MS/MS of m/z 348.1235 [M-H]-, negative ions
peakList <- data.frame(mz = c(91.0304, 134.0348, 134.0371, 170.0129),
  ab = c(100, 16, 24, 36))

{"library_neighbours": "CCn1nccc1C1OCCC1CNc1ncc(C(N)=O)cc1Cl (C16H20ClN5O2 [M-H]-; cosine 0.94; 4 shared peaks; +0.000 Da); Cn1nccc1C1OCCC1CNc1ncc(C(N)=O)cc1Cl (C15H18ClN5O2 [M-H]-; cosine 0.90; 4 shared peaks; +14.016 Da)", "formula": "C16H20ClN5O2", "smiles": "CCn1cc(C2OCCCC2Nc2ncc(C(N)=O)cc2Cl)cn1", "instrument": "Bruker timsTOF Pro 2", "collision_energy": "60 eV", "ccs": "184.4"}
